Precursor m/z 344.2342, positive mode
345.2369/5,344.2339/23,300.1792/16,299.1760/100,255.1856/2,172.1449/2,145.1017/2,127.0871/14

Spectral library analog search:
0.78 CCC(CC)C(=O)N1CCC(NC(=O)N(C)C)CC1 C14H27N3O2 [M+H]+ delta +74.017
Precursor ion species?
[M+H]+
What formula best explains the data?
C20H29N3O2
Determine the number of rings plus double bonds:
8
Identify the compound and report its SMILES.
C(=O)(Cc1ccc2c(c1)CCCC2)N1CCCC(NC(=O)N(C)C)C1
Instrument:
Bruker timsTOF Pro 2
Collision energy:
20 eV
Collision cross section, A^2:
181.8
